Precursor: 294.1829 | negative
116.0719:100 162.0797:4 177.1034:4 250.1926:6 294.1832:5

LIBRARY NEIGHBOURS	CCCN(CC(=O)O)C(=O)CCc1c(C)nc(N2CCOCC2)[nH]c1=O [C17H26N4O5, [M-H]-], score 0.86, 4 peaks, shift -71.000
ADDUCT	[M-H]-
NEUTRAL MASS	295.1896
FORMULA	C15H25N3O3
NEUTRAL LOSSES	CO2 (carbon dioxide) to 250.1926
SMILES	C(C(=O)N(CCC)CC(=O)O)c1c(CC)nn(C)c1CC
INSTRUMENT	Bruker timsTOF Pro 2
COLLISION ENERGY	stepped 20/40/60 eV
CCS	177.3
